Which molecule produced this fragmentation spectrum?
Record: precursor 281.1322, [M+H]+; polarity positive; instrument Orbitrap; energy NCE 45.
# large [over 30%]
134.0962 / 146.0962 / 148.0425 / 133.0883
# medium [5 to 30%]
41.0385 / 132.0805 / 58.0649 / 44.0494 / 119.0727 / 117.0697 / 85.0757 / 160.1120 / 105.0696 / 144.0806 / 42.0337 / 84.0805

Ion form [M+H]+; neutral M computed as 281.1322 - 1.0073 = 280.1249.
Only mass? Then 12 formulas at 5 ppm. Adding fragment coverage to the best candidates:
C12H14F2N6 +0.4 ppm, 100%
C7H20N8S2 -1.1 ppm, 17%
C14H20N2O2S +1.3 ppm, 100%
C11H21FN2O3S -2.7 ppm, 30%
C9H15F3N6O -3.6 ppm, 94%
Coverage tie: C14H20N2O2S and C12H14F2N6. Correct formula C14H20N2O2S, mass error +1.3 ppm, RDBE 6.
Explained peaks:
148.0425 C5H10NO2S+, loss of C9H11N
146.0962 C10H12N+, loss of C4H9NO2S
134.0962 C9H12N+, loss of C5H9NO2S
133.0883 C9H11N+, loss of C5H10NO2S
132.0805 C9H10N+, loss of C5H11NO2S
119.0727 C8H9N+, loss of C6H12NO2S
58.0649 C3H8N+, loss of C11H13NO2S
44.0494 C2H6N+, loss of C12H15NO2S
41.0385 C3H5+, loss of C11H16N2O2S
Fragment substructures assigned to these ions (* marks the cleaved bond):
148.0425 *CCN(*)S(=O)(=O)C1CC1
146.0962 *CN(C)CC(*)c1ccccc1
134.0962 *C(CN(*)C)c1ccccc1
133.0883 *C(CN(*)C)c1ccccc1
Assigned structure N1(S(=O)(=O)C2CC2)CCN(C)CC1c1ccccc1; molecular formula C14H20N2O2S.
Exact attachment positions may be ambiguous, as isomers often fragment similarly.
